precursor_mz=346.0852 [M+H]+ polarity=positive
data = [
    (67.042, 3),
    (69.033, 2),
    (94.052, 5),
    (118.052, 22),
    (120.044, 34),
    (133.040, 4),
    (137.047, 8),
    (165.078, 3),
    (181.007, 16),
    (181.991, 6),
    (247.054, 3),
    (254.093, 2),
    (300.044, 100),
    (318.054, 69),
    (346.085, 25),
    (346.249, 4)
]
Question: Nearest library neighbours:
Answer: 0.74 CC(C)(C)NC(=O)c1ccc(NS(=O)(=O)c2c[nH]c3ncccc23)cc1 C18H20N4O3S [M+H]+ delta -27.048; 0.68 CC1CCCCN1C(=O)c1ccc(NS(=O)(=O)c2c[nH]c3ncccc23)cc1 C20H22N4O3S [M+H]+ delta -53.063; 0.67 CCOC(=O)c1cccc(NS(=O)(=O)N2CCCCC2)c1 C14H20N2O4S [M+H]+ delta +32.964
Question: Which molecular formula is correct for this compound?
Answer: C16H15N3O4S
Question: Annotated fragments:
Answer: 318.054 C14H12N3O4S+; 300.044 C14H10N3O3S+; 120.044 C7H6NO+
Question: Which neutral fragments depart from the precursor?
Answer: C2H4 (ethylene) to 318.054, C2H6O (ethanol) to 300.044
Question: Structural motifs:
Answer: ester; aniline nitrogen; sulfonamide; benzene ring; pyridine
Question: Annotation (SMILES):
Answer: CCOC(=O)c1ccc(NS(=O)(=O)c2c[nH]c3ncccc23)cc1
Question: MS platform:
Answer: Orbitrap ID-X
Question: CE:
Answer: 30% (normalized)
